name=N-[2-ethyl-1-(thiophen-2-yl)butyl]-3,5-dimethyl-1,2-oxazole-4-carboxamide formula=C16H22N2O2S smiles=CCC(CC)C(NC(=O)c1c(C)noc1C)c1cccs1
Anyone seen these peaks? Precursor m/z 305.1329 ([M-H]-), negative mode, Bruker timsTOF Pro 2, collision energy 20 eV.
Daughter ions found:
+++ 30-100%: m/z 305.1337,233.0400
++ 5-30%: m/z 234.0467,221.1299,96.0462,138.0434
+ 0-5%: m/z 139.0507,82.9969,219.0229,151.0515,248.1109
CCS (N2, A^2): 173.7
